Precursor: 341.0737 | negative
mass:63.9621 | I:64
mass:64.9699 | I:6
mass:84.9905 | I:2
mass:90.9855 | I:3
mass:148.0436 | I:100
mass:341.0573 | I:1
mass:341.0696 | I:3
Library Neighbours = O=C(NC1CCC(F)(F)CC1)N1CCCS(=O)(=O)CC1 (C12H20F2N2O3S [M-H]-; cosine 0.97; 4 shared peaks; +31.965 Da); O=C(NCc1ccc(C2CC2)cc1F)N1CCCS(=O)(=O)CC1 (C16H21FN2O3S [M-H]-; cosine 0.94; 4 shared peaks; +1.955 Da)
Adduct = [M-H]-
Neutral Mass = 342.0805
Formula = C15H19ClN2O3S
Fragments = 148.0436 C5H10NO2S-; 64.9699 HO2S-; 63.9621 O2S-
Smiles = O=C(NC1CCc2c(Cl)cccc21)N1CCCS(=O)(=O)CC1
Instrument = Orbitrap ID-X
Collision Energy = merged NCE 20/30/60
